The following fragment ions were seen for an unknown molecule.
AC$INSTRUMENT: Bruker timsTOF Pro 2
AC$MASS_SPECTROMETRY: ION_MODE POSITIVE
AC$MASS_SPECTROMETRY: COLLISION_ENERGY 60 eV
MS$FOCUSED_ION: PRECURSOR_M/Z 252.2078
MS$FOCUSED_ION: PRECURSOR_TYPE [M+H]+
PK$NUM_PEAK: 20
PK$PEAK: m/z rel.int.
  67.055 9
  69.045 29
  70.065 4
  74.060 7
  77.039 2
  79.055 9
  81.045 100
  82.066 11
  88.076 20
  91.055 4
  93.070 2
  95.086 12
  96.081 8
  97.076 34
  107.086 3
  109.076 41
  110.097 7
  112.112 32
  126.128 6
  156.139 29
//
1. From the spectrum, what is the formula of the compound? C14H25N3O
2. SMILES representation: CCn1ccnc1CN1CC(C)(C)CCC1CO
